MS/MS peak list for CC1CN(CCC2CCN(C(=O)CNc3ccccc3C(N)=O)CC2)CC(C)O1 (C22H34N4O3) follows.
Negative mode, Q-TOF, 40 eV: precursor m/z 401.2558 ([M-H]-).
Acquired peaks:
397.2190:3 383.2453:56 369.2290:3 343.1065:3 175.0527:34 157.0409:100 147.0568:26 145.0412:93 132.0458:58 131.0374:3 129.0452:30 120.0456:2 117.0453:3 114.0905:7 102.0349:20
